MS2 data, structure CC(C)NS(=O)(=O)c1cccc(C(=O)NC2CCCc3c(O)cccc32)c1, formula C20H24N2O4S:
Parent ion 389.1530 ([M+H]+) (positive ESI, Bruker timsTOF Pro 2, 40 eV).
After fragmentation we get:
- over 30%: 147.081
- 5 to 30%: 107.050, 119.086, 120.045, 184.006, 201.033
- up to 5%: 91.055, 132.057
CCS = 200.2
